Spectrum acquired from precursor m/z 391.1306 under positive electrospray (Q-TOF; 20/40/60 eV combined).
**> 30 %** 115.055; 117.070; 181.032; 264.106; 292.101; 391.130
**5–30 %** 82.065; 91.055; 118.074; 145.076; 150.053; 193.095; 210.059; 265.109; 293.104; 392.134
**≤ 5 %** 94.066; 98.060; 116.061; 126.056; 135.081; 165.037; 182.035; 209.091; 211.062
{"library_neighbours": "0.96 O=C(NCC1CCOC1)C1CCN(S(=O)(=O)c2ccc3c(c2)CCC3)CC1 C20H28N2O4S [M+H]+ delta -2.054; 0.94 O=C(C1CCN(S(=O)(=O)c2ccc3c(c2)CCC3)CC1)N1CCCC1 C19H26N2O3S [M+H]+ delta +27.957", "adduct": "[M+H]+", "neutral_mass": "390.1225", "formula": "C17H21F3N2O3S", "fragments": "292.101 C15H18NO3S+; 264.106 C14H18NO2S+; 193.095 C8H12F3N2+; 150.053 C6H7F3N+; 117.070 C9H9+; 115.055 C9H7+; 91.055 C7H7+; 82.065 C5H8N+", "diagnostic_ions": "91.055 = benzyl/tropylium", "smiles": "O=C(NCC(F)(F)F)C1CCN(S(=O)(=O)c2ccc3c(c2)CCC3)CC1"}
